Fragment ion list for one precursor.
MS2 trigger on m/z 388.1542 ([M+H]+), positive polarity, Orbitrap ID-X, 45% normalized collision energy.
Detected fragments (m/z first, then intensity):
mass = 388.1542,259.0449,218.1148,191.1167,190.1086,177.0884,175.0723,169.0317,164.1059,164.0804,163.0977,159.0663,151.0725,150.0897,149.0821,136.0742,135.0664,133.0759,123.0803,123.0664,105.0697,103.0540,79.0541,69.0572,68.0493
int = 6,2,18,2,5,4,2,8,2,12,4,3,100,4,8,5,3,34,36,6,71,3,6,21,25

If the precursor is [M+H]+, then M = 388.1542 - 1.0073 = 387.1469 Da.
51 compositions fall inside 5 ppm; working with C17H21N7O2S (-2.1 ppm; RDBE 11).
Fragment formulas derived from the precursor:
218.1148 C9H12N7+, loss of C8H10O2S
190.1086 C9H12N5+, loss of C8H10N2O2S
177.0884 C7H9N6+, loss of C10H13NO2S
169.0317 C8H9O2S+, loss of C9H13N7
164.0804 C6H8N6+, loss of C11H14NO2S
151.0725 C5H7N6+, loss of C12H15NO2S
105.0697 C8H9+, loss of C9H13N7O2S
69.0572 C4H7N+, loss of C13H15N6O2S
68.0493 C4H6N+, loss of C13H16N6O2S
What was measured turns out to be Cc1ccc(S(=O)(=O)N2CCN(c3ncnc4c3nnn4C)CC2)c(C)c1, i.e. C17H21N7O2S.
